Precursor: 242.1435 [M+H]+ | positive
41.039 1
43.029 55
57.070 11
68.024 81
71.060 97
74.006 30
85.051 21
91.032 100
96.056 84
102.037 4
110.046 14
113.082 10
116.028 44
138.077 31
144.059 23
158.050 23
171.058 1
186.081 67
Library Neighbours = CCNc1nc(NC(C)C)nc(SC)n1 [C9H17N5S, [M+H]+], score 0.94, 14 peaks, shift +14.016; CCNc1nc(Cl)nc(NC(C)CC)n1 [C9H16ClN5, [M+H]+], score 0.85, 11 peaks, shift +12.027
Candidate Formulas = C10H19N5S (+0.4 ppm), C9H21ClFN3O (+2.1 ppm), C8H21FN3O2P (+2.8 ppm); 5 CHNOPSFCl formulas within 5 ppm
Formula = C10H19N5S
Precursor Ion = C10H20N5S+
Fragments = 186.081 C6H12N5S+, 158.050 C4H8N5S+, 138.077 C5H8N5+, 57.070 C4H9+
Diagnostic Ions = 57.070 = butyl cation
Class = Triazines / 1,3,5-triazines
Smiles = CC(C)(C)Nc1nc(NCC)nc(SC)n1
Name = Terbutryn
Instrument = Orbitrap ID-X
Collision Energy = NCE 60
